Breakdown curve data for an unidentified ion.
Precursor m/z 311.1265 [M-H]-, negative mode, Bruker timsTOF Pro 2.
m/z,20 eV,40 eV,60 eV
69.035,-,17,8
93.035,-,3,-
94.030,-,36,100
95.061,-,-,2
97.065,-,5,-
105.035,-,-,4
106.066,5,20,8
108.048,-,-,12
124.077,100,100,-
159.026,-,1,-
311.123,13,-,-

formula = C15H16N6O2
name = 1-[1-(furan-2-yl)ethyl]-1-methyl-3-[1-(pyrimidin-2-yl)-1H-pyrazol-4-yl]urea
smiles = CC(c1ccco1)N(C)C(=O)Nc1cnn(-c2ncccn2)c1
